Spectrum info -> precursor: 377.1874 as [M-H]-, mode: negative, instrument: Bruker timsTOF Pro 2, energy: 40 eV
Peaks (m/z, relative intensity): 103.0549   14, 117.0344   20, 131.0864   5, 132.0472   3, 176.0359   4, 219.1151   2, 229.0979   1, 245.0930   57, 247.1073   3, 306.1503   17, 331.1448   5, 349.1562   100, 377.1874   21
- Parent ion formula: C23H25N2O3-
- Best-fit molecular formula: C23H26N2O3
- rdbe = 12
- Compound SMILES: Cc1ccc(C(=O)N2CCOCC2)cc1NC(=O)C1(c2ccccc2)CCC1
